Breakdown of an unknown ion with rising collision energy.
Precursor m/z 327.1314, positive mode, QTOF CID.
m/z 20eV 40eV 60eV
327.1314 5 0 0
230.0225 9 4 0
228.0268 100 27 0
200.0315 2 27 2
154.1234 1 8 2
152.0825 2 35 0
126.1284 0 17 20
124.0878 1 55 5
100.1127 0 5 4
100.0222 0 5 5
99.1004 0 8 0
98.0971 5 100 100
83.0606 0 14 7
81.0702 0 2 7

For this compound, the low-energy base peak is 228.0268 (C8H10N3OS2+) and the high-energy base peak is 98.0971 (C6H12N+).
Question: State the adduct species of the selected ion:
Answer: [M+H]+
Question: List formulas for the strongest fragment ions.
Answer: 228.0268 C8H10N3OS2+; 200.0315 C7H10N3S2+; 126.1284 C8H16N+; 98.0971 C6H12N+
Question: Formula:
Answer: C14H22N4OS2
Question: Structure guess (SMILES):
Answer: CC(Sc1nnc(NC2CC2)s1)C(=O)N1CCCCCC1
Question: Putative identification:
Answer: 1-(azepan-1-yl)-2-{[5-(cyclopropylamino)-1,3,4-thiadiazol-2-yl]sulfanyl}propan-1-one
